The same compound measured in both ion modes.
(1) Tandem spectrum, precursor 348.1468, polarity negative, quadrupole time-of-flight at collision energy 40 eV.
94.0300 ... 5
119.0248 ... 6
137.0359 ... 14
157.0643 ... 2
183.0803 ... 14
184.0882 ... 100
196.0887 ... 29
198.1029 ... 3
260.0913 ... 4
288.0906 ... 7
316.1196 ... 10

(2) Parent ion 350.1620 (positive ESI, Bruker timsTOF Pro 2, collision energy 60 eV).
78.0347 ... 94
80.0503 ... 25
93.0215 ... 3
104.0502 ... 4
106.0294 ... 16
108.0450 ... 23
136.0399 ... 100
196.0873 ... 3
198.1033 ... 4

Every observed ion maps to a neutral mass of 349.1541 from 348.1468 as [M-H]-; 349.1547 from 350.1620 as [M+H]+.
Best-fit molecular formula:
C19H19N5O2
Fragmentation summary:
from the [M-H]- precursor, 316.1196 C18H14N5O-; 288.0906 C16H10N5O-; 196.0887 C12H10N3-; 184.0882 C11H10N3-; 137.0359 C6H5N2O2-
What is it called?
2-methoxy-3-[2-(3-phenyl-1H-1,2,4-triazol-5-yl)pyrrolidine-1-carbonyl]pyridine
Canonical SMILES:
COc1ncccc1C(=O)N1CCCC1c1nc(-c2ccccc2)n[nH]1
